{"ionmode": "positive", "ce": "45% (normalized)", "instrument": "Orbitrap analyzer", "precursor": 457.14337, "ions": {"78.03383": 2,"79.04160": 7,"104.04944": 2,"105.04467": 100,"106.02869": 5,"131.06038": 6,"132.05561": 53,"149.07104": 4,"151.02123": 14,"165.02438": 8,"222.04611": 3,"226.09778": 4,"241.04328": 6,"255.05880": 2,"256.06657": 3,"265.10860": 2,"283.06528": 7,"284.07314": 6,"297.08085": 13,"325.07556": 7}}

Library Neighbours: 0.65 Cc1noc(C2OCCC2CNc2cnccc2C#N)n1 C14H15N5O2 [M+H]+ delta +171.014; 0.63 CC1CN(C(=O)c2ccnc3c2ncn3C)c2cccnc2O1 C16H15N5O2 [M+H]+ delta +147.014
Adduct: [M+H]+
Candidate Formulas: C24H20N6O2S (-1.6 ppm), C10H30Cl2N10O2S2 (-2.4 ppm), C13H31ClFN4O6PS (-3.0 ppm); 162 CHNOPSFCl formulas within 5 ppm
Formula: C24H20N6O2S
Smiles: COc1ccc(-n2c(SCc3nc(-c4ccc(C)cc4)no3)nnc2-c2ccncc2)cc1
Name: JW74
